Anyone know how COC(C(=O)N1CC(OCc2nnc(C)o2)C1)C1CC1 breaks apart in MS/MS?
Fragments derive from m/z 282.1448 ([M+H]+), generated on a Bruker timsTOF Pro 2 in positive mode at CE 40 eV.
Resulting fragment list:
(80.0499,14) (81.0341,33)
(82.0293,15) (82.0656,16)
(83.0247,4) (84.0449,4)
(85.0654,38) (94.0658,6)
(96.0809,5) (97.0403,14)
(98.0478,4) (98.0606,3)
(99.0563,4) (108.0811,6)
(110.0605,43) (111.0570,19)
(136.0762,10) (138.0919,9)
(179.0821,5) (196.0721,100)
